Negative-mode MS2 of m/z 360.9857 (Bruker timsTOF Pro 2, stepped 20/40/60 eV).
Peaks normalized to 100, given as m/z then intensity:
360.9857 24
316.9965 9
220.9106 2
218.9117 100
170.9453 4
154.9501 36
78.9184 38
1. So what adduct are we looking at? [M-H]-
2. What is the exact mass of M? 361.9936
3. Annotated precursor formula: C12H14BrN2O4S-
4. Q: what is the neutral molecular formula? C12H15BrN2O4S
5. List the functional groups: carboxylic acid; tertiary amine; sulfonamide; benzene ring; piperazine; aryl bromide
6. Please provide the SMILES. CN1CCN(S(=O)(=O)c2ccc(C(=O)O)cc2Br)CC1
